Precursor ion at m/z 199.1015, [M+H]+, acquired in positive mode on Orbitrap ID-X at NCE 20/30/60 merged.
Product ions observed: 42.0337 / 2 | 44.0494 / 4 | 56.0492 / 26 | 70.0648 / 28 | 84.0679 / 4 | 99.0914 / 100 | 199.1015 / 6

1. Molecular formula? C8H14N4S
2. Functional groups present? secondary amine; tertiary amine; piperazine
3. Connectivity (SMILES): Cc1nnc(CN2CCNCC2)s1
4. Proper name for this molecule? 1-[(5-METHYL-1,3,4-THIADIAZOL-2-YL)METHYL]PIPERAZINE
